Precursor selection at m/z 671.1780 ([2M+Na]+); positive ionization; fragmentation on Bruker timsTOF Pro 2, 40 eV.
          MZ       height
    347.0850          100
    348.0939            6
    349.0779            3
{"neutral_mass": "324.0944", "formula": "C15H17FN2O3S"}
